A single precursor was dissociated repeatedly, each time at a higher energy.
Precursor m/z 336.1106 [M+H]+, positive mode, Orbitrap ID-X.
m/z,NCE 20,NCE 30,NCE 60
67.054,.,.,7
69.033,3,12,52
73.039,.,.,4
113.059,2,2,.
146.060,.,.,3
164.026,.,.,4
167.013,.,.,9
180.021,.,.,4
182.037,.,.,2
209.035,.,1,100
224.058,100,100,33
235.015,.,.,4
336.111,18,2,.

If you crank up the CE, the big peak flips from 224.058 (C10H11ClN3O+) to 209.035 (C12H5N2O2+).
Fragments: 224.058 C10H11ClN3O+, 209.035 C12H5N2O2+, 69.033 C4H5O+
Formula: C16H18ClN3O3
Smiles: [nH]1nc(NC(=O)CC2CCOC2)cc1-c1cc(Cl)ccc1OC
